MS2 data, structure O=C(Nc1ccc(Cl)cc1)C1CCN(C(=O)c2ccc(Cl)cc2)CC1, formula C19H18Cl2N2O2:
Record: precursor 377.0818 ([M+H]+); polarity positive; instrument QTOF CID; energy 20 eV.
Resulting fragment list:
LARGE: 138.9951 222.0689 250.0638 377.0822. MEDIUM: 178.0429 221.0846.
